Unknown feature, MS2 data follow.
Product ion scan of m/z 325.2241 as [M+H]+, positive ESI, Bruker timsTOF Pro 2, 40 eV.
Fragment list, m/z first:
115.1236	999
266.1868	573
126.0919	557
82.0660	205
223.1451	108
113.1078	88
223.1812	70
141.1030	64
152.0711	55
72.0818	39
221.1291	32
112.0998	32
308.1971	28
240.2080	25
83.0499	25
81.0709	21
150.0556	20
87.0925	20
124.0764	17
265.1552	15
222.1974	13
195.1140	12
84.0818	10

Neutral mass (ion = [M+H]+): 325.2241 - 1.0073 = 324.2168 Da.
16 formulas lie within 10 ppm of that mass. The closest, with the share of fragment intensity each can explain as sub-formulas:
C9H28N10OS 0.0 ppm, 92%
C16H28N4O3 +2.1 ppm, 99%
C10H29N8O2P +5.3 ppm, 95%
C9H25FN10O2 +6.9 ppm, 95%
C14H27F3N4O +9.6 ppm, 87%
Final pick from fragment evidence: C16H28N4O3, at +2.1 ppm, RDBE 5.
So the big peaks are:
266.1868 C14H24N3O2+, loss of C2H5NO
223.1812 C13H23N2O+, loss of C3H6N2O2
223.1451 C12H19N2O2+, loss of C4H10N2O
126.0919 C7H12NO+, loss of C9H17N3O2
115.1236 C6H15N2+, loss of C10H14N2O3
113.1078 C6H13N2+, loss of C10H16N2O3
82.0660 C5H8N+, loss of C11H21N3O3
Observed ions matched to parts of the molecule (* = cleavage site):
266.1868 *C(=O)N1CCC(CC(=O)N2CCN(CC)CC2)CC1
223.1812 *CCC(CC*)CC(=O)N1CCN(CC)CC1
115.1236 *N1CCN(CC)CC1
113.1078 *N1CCN(CC)CC1
Formula C16H28N4O3 - structure CCN1CCN(C(=O)CC2CCN(C(=O)CC(N)=O)CC2)CC1.
